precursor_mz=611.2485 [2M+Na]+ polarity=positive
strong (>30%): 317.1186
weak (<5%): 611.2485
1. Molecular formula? C14H16F2N4O
2. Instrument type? Bruker timsTOF Pro 2
3. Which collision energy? 20 eV
4. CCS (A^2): 233.9
